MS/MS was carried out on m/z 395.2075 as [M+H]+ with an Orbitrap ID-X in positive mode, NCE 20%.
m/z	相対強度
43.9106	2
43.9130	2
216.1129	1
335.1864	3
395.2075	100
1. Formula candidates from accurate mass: C14H27F5N4O3 (-0.3 ppm), C22H26N4O3 (-0.7 ppm), C19H30ClF3N2O (+0.9 ppm), C19H33ClF2N2S (-4.8 ppm); 37 CHNOPSFCl formulas within 5 ppm
2. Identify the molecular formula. C22H26N4O3
3. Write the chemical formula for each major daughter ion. 335.1864 C20H23N4O+
4. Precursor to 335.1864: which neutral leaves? C2H4O2
5. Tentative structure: COC(=O)C(Cc1ccccc1)NC(=O)c1cc(C(C)C)nc2c1c(C)nn2C
6. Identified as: EiM08-20278
